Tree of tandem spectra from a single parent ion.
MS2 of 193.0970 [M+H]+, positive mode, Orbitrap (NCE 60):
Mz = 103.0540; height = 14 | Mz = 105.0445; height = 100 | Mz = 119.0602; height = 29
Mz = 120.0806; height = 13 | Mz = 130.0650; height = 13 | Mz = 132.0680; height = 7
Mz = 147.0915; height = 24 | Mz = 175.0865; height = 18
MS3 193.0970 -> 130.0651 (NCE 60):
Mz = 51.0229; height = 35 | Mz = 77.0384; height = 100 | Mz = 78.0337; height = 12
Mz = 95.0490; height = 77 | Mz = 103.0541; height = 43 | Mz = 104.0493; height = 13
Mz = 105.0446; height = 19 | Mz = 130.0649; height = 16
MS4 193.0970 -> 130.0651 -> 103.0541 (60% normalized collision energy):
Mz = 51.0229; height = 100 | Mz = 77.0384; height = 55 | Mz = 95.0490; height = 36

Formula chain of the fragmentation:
C10H13N2O2+ -(CH5NO2)-> C9H8N+ -(CHN)-> C8H7+
What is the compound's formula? C10H12N2O2
Best-matching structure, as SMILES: C1CCc2cc(C(=O)O)c(N)nc2C1
